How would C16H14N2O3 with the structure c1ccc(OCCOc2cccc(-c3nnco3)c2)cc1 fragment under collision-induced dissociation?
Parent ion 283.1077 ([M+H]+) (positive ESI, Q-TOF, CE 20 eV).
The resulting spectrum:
91.0556	3	C7H7+
93.0711	7	C7H9+
121.0657	22	C8H9O+
147.0458	11
161.0720	9	C9H9N2O+
163.0511	8	C8H7N2O2+
189.0669	36	C10H9N2O2+
283.1089	100	C16H15N2O3+
